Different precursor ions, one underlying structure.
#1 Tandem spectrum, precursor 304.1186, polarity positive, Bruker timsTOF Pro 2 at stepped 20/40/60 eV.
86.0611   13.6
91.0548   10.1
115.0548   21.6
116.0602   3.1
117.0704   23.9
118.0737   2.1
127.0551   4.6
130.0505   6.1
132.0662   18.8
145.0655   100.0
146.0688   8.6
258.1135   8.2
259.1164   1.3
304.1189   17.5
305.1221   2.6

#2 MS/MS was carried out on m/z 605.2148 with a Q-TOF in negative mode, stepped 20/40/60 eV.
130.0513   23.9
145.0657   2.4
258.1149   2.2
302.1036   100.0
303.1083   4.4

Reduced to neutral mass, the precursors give 303.1113 from 304.1186 as [M+H]+, 303.1110 from 605.2148 as [2M-H]-.
1. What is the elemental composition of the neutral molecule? C16H17NO5
2. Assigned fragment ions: from the [2M-H]- precursor, 302.1036 C16H16NO5-; 130.0513 C5H8NO3-
3. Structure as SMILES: c1ccc2cc(C(C)C(=O)N3CCOC(C(=O)O)C3)oc2c1
4. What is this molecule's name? 4-[2-(1-benzofuran-2-yl)propanoyl]morpholine-2-carboxylic acid
